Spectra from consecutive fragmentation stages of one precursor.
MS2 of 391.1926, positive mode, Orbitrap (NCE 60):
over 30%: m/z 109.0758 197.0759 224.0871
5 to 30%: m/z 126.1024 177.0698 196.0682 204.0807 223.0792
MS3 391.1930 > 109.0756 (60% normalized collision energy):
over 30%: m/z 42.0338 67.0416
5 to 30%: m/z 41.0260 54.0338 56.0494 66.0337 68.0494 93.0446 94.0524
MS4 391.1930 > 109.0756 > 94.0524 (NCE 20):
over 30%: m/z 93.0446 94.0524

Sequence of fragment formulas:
C23H24FN4O+ -(C17H15FN2O)-> C6H9N2+ -(CH3)-> C5H6N2+
Adduct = [M+H]+
Formula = C23H23FN4O
Name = 3-(5-fluoro-2-phenyl-1H-indol-3-yl)-N-[2-(1-methyl-1H-pyrazol-4-yl)ethyl]propanamide
Smiles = Cn1cc(CCNC(=O)CCc2c(-c3ccccc3)[nH]c3ccc(F)cc23)cn1
